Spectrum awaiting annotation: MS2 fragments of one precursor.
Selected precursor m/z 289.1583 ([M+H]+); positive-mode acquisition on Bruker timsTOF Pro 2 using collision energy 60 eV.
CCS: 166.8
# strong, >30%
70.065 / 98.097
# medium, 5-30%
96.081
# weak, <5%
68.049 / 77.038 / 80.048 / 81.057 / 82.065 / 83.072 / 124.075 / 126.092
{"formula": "C13H24N2O3S", "name": "2,2-dimethyl-4-(1-methylpiperidine-3-carbonyl)-1lambda6-thiomorpholine-1,1-dione", "smiles": "CN1CCCC(C(=O)N2CCS(=O)(=O)C(C)(C)C2)C1"}
